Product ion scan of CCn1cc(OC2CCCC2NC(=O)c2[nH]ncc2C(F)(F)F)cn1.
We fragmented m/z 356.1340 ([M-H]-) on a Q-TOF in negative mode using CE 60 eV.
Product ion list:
m/e:
204.058,138.011,135.018,133.002,111.056,108.007,88.001,82.018
RelativeIntensity:
2,38,7,3,4,85,100,4
annotation:
C10H7FN3O-,C5HFN3O-,C4H2F3N2-,C4F3N2-,C5H7N2O-,-,-,-
CCS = 176.8
